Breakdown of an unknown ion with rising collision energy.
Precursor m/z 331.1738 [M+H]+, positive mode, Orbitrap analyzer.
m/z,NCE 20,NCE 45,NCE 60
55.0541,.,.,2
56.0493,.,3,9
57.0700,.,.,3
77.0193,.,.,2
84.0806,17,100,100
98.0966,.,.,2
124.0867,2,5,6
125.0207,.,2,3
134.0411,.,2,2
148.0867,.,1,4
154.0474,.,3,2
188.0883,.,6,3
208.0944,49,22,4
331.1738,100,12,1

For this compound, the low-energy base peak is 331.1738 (C15H22F3N4O+) and the high-energy base peak is 84.0806 (C5H10N+).
- Fragment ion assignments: 208.0944 C9H13F3NO+; 84.0806 C5H10N+
- Top-ranked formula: C15H21F3N4O
- Structure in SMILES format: Cc1cnc(N(C)C2CCCN(C(=O)CCC(F)(F)F)C2)nc1
